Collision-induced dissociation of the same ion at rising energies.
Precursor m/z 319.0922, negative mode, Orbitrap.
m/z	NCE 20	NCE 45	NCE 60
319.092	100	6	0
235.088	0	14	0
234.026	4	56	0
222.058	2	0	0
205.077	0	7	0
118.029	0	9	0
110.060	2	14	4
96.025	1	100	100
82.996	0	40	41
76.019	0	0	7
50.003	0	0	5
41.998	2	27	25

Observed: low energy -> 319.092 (C16H16FN2O2S-) base peak; high energy -> 96.025 (C5H3FN-) base peak.
Q: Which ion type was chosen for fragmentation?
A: [M-H]-
Q: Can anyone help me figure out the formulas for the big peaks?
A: 110.060 C6H8NO-; 96.025 C5H3FN-; 82.996 C4H3S-; 41.998 CNO-
Q: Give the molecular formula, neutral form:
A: C16H17FN2O2S
Q: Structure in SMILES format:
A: O=C(NC(c1cccs1)C1CCOCC1)c1cncc(F)c1
